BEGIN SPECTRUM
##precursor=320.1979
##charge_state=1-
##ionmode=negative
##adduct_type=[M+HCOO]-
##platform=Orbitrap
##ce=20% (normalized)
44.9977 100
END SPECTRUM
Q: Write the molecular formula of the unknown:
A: C16H25N3O
Q: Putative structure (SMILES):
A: C(C)(CC)NC(=O)NCC(C)N1CCc2ccccc21
